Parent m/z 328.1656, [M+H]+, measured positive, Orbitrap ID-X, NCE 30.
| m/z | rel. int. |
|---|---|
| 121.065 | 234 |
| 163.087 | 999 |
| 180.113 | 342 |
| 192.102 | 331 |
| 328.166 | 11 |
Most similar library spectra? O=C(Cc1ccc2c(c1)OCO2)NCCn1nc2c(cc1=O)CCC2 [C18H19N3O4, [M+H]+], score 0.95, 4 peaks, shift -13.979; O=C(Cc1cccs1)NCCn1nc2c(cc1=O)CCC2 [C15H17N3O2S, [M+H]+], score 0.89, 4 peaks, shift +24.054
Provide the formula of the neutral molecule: C18H21N3O3
Which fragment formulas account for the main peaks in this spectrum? 192.102 C11H14NO2+; 180.113 C9H14N3O+; 163.087 C9H11N2O+
Structure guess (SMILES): COc1ccccc1CC(=O)NCCn1nc(C2CC2)ccc1=O
